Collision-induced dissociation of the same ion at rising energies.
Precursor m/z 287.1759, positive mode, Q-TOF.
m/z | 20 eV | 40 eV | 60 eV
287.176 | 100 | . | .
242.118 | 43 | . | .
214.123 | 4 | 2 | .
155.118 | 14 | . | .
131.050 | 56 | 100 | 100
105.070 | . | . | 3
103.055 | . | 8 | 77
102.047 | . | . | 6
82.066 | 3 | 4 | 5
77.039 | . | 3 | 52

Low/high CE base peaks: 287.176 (C17H23N2O2+) / 131.050 (C9H7O+).
- Determine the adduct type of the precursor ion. [M+H]+
- Fragmentation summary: 242.118 C15H16NO2+, 155.118 C8H15N2O+, 131.050 C9H7O+, 103.055 C8H7+, 77.039 C6H5+
- What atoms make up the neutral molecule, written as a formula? C17H22N2O2
- Predicted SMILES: CN(C)C(=O)C1CCN(Cc2coc3ccccc23)CC1
